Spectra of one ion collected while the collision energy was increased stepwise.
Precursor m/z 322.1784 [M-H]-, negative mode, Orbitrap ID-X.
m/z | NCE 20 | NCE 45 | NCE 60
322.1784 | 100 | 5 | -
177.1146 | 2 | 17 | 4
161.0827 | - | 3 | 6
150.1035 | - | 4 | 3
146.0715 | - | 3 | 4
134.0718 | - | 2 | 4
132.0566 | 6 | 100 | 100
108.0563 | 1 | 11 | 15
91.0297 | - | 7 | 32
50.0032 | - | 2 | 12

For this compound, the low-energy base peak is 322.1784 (C17H20N7-) and the high-energy base peak is 132.0566 (C7H6N3-).
Annotate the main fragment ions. 177.1146 C9H13N4-; 132.0566 C7H6N3-; 108.0563 C5H6N3-; 91.0297 C5H3N2-. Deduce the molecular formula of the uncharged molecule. C17H21N7. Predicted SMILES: Cc1nc(C2CN(C)CC23CN(c2ccc(C#N)c(C)n2)C3)n[nH]1.
